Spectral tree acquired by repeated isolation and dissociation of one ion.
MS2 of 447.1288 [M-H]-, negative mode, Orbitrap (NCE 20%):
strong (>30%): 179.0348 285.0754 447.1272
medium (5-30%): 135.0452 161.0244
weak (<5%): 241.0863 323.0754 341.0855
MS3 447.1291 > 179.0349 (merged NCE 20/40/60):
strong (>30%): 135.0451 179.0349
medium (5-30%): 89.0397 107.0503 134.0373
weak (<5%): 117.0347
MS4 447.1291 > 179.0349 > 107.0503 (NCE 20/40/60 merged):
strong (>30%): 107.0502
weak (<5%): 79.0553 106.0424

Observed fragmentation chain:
C22H23O10- -(C13H16O6)-> C9H7O4- -(C2O3)-> C7H7O-
formula	C22H24O10
smiles	O=C(C=Cc1ccc(O)c(O)c1)OCc1ccccc1OC1OC(CO)C(O)C(O)C1O
name	populoside
main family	Salicaceae
